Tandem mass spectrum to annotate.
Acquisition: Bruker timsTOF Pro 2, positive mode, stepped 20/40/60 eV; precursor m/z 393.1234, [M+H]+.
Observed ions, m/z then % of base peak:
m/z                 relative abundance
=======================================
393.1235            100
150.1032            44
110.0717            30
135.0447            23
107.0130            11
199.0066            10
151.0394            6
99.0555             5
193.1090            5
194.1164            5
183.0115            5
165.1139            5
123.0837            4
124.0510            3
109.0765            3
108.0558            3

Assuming [M+H]+, subtracting the adduct gives 393.1234 - 1.0073 = 392.1161 Da for the neutral.
Taking C17H20N4O5S from the 162 candidates at 10 ppm (+1.7 ppm error, RDBE 10).
Formulas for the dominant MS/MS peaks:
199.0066 C8H7O4S+, loss of C9H14N4O
150.1032 C8H12N3+, loss of C9H9NO5S
135.0447 C8H7O2+, loss of C9H14N4O3S
110.0717 C5H8N3+, loss of C12H13NO5S
107.0130 C6H3O2+, loss of C11H18N4O3S
Fragmentation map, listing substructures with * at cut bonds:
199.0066 *S(=O)(=O)c1ccc2c(c1)OCCO2
135.0447 *c1ccc2c(c1)OCCO2
110.0717 *CN(*)c1ccnn1C
Everything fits Cn1nccc1N1CCCC(NS(=O)(=O)c2ccc3c(c2)OCCO3)C1=O, a C17H20N4O5S molecule.
